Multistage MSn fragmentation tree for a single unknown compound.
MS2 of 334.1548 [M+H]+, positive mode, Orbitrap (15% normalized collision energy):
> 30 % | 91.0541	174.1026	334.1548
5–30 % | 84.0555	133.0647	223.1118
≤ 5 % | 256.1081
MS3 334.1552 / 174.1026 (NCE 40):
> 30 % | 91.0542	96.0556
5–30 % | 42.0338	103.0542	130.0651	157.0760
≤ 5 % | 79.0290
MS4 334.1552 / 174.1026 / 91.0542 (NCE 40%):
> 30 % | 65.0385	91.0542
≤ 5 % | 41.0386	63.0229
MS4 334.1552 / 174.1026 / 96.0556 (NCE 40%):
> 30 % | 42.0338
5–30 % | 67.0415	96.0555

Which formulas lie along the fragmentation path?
C20H20N3O2+, minus C10H8O2 gives C10H12N3+, minus C3H5N3 gives C7H7+
C20H20N3O2+, minus C10H8O2 gives C10H12N3+, minus C6H6 gives C4H6N3+
Question: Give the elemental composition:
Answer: C20H19N3O2
Question: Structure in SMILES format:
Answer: c1ccccc1Cn1cc(NC(=O)C2CCOc3ccccc32)cn1
